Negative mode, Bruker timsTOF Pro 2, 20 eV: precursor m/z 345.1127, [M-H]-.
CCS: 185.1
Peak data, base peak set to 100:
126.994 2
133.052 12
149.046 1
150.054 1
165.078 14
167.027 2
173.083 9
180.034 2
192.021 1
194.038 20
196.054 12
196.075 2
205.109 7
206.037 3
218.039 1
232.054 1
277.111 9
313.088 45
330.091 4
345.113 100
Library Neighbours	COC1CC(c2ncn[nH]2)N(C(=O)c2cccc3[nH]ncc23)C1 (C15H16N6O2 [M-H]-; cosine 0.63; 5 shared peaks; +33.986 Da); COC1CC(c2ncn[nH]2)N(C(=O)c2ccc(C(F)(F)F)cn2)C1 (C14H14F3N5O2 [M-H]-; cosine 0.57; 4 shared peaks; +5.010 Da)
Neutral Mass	346.1197
Formula	C17H19ClN4O2
Fragments	330.091 C16H15ClN4O2-, 313.088 C16H14ClN4O-, 205.109 C10H13N4O-, 196.054 C10H11ClNO-, 194.038 C10H9ClNO-, 173.083 C9H9N4-, 165.078 C7H9N4O-, 133.052 C6H5N4-
Neutral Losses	CH3 (a methyl radical) to 330.091, CH4O (methanol) to 313.088
Rdbe	10
Smiles	COC1CC(c2ncn[nH]2)N(CC2=Cc3cc(Cl)ccc3OC2)C1
